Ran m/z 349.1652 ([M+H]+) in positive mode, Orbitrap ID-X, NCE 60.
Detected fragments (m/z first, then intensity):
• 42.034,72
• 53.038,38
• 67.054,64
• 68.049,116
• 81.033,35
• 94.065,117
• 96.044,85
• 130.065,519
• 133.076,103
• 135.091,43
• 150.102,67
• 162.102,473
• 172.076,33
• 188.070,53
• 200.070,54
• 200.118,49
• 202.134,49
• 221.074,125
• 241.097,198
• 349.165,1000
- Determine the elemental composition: C20H20N4O2
- Inferred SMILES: Cc1cc(N2CC3C(=O)N(c4ccccc4)C(=O)C3C2)nc(C2CC2)n1
